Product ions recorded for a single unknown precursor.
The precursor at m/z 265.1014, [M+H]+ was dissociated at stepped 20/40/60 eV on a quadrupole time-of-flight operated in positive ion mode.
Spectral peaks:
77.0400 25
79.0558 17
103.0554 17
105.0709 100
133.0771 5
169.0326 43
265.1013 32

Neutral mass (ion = [M+H]+): 265.1014 - 1.0073 = 264.0941 Da.
25 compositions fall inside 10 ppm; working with C13H16N2O2S (+3.3 ppm; RDBE 7).
So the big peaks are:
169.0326 C8H9O2S+, loss of C5H8N2
105.0709 C8H9+, loss of C5H8N2O2S
103.0554 C8H7+, loss of C5H10N2O2S
77.0400 C6H5+, loss of C7H12N2O2S; phenyl
What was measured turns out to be CCc1nccn1S(=O)(=O)c1ccc(C)c(C)c1, i.e. C13H16N2O2S.
